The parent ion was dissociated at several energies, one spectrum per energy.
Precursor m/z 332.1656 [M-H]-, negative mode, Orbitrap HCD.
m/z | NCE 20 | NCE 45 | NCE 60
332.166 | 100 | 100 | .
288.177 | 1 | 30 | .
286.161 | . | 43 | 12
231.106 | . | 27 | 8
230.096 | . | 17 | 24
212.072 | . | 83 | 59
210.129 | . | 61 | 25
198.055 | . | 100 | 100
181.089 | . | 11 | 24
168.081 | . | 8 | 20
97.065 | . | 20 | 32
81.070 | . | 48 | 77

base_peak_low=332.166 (C22H22NO2-); base_peak_high=198.055 (C12H8NO2-)
formula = C22H23NO2
smiles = CCCCc1c(O)cc(-c2ccccc2)n(Cc2ccccc2)c1=O
